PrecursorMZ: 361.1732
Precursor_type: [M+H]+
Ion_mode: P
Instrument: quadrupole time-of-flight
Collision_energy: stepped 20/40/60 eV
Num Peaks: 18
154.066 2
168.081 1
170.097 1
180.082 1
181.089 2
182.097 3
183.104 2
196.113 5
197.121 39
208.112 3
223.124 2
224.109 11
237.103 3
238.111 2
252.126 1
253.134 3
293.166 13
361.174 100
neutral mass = 360.1649
formula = C20H22F2N2O2
rdbe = 10
smiles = Cc1cc(C)c2c(C(=O)N3CCC(OC(F)F)C3)cc(C3CC3)nc2c1
